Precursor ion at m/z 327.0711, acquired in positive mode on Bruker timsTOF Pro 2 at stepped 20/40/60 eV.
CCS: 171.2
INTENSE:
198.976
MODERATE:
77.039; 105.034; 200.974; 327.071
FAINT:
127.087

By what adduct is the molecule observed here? [M+H]+. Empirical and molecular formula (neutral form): C14H19BrN2O2. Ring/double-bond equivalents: 6. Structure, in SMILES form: c1cc(OC)c(Br)cc1CN1CC(C)C(C(N)=O)C1.
